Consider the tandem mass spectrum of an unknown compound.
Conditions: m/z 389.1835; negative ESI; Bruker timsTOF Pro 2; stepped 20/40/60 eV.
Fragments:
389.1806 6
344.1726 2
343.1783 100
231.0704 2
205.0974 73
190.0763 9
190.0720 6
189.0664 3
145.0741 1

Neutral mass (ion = [M+HCOO]-): 389.1835 - 44.9982 = 344.1853 Da.
The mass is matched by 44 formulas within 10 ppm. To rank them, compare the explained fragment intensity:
C11H24N10OS -0.7 ppm, 100%
C16H26F2N4S +2.0 ppm, 100%
C16H21FN8 -5.9 ppm, 100%
C14H20N10O +9.1 ppm, 100%
C18H24N4O3 +1.3 ppm, 99%
Spectrum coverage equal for C18H24N4O3 and C16H21FN8. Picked C18H24N4O3, +1.3 ppm, RDBE 9.
So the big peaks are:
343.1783 C18H23N4O3-, loss of formic acid from the adduct (CH2O2)
205.0974 C11H13N2O2-, loss of C8H12N2O3
190.0763 C10H10N2O2-, loss of C9H15N2O3
Parts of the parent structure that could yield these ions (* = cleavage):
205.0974 *NCc1ccc(C(=O)OC)c(C2CC2)n1
190.0763 *NCc1ccc(C(=O)O*)c(C2CC2)n1
Match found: C18H24N4O3 / COC(=O)c1ccc(CNC(=O)NCC23CC(CN2)C3)nc1C1CC1
